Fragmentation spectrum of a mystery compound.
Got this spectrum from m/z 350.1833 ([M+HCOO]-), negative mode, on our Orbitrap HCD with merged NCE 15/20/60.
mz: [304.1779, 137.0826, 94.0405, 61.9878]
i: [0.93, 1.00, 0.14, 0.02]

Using [M+HCOO]-, the arithmetic 350.1833 - 44.9982 gives 305.1851 Da for M.
Of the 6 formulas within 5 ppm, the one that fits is C15H23N5O2 (-0.3 ppm, RDBE 7).
The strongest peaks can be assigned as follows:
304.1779 C15H22N5O2-, loss of formic acid from the adduct (CH2O2)
137.0826 C6H9N4-, loss of C10H15NO4
94.0405 C4H4N3-, loss of C12H20N2O4
Matched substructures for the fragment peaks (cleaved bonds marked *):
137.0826 *N1CCC(c2ncn[nH]2)C1
All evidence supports C15H23N5O2 with the connectivity CC(=O)NC1(C(=O)N2CCC(c3ncn[nH]3)C2)CCCCC1.
Without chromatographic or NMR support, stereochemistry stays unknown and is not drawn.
